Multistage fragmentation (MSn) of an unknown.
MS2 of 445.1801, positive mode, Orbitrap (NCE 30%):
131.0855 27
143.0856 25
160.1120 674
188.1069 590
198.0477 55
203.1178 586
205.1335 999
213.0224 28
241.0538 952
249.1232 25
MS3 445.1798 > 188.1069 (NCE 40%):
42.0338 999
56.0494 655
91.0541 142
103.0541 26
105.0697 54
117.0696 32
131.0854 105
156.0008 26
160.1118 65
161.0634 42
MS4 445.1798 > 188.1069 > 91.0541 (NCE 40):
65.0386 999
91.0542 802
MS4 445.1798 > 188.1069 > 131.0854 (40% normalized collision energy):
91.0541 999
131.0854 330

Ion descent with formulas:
C23H27ClFN4O2+ -(C11H13ClFN3O)-> C12H14NO+ -(C5H7NO)-> C7H7+
C23H27ClFN4O2+ -(C11H13ClFN3O)-> C12H14NO+ -(C2H3NO)-> C10H11+
How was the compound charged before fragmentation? [M+H]+
Based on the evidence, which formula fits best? C23H26ClFN4O2
Structure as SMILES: NC(=O)C1(c2ccccc2)CCN(C(=O)NC2CCN(c3ccc(Cl)c(F)c3)C2)CC1
